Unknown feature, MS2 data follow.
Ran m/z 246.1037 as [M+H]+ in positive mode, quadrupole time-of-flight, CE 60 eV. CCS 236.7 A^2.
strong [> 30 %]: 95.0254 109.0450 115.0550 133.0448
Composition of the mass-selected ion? C13H13FN3O+
What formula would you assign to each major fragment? 133.0448 C9H6F+, 109.0450 C7H6F+, 95.0254 C4H3N2O+
Which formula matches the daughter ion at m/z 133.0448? C9H6F+
What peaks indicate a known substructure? 109.0450 = fluorobenzyl
Formula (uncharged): C13H12FN3O
From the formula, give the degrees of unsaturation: 9
Moieties: amide, benzene ring, pyrazole, aryl fluoride
Which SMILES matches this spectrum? O=C(NC1CCc2c(F)cccc21)c1cc[nH]n1
